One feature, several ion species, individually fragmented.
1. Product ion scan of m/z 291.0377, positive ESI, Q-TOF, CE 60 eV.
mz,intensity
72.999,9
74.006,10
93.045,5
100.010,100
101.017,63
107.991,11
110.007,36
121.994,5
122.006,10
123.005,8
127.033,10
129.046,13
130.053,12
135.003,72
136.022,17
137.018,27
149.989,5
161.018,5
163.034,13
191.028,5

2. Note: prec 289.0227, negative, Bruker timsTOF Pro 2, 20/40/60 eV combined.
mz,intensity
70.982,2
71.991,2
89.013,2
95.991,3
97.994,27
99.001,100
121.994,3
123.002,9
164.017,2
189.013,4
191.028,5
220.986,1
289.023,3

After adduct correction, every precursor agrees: 290.0304 from 291.0377 as [M+H]+, 290.0300 from 289.0227 as [M-H]-.
Question: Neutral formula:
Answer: C12H10N4OS2
Question: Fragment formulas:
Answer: from the [M-H]- precursor, 191.028 C9H7N2OS-; 189.013 C9H5N2OS-; 123.002 C5H3N2S-; 99.001 C3H3N2S-; 97.994 C3H2N2S-
Question: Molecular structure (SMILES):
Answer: N#Cc1ccsc1N1CCC(Sc2ncc[nH]2)C1=O
